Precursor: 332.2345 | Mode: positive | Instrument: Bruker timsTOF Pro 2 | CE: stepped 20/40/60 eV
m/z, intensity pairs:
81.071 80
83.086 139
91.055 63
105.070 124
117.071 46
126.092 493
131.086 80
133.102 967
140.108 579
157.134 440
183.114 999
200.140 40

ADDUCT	[M+H]+
FORMULA	C19H29N3O2
NAME	4-({[1-(3,5-dimethylphenyl)ethyl]carbamoyl}amino)-N-methylcyclohexane-1-carboxamide
SMILES	CNC(=O)C1CCC(NC(=O)NC(C)c2cc(C)cc(C)c2)CC1
